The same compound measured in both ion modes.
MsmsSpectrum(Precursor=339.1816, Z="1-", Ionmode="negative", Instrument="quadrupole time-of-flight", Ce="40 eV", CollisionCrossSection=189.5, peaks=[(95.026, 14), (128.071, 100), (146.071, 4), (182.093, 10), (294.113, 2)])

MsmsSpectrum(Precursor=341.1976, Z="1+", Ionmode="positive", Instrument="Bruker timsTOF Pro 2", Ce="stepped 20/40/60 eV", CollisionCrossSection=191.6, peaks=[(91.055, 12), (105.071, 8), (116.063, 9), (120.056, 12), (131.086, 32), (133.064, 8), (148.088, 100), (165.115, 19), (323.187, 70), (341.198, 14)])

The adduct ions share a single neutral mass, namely 340.1889 from 339.1816 as [M-H]-; 340.1903 from 341.1976 as [M+H]+.
Formula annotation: C19H24N4O2. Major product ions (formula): from the [M-H]- precursor, 146.071 C8H8N3-, 128.071 C6H10NO2-. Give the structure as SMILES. O=C(CC=Cc1ccc(C)cc1)NCC1CC(c2nnc[nH]2)CC1O.
